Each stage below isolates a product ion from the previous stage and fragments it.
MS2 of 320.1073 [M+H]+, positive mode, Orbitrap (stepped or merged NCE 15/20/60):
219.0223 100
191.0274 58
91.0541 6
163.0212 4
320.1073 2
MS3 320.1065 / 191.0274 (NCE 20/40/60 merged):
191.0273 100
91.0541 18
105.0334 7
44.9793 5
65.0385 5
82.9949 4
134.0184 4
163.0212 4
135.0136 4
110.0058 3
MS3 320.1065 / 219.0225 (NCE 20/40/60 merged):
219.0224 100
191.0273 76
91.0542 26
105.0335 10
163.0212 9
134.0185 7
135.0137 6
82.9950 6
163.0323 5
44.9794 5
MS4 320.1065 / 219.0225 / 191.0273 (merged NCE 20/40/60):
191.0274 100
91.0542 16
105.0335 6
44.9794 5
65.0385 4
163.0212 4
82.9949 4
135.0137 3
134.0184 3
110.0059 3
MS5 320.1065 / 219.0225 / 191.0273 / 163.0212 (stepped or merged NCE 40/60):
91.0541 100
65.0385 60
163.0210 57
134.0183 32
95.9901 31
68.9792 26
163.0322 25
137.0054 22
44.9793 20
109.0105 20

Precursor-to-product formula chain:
C15H18N3O3S+, minus C6H11NO2 gives C9H7N2OS+
C15H18N3O3S+, minus C5H11NO gives C10H7N2O2S+, minus CO gives C9H7N2OS+, minus N2 gives C9H7OS+
formula	C15H17N3O3S
smiles	O=C(CSc1ccc(-c2ccco2)nn1)NCC1CCCO1
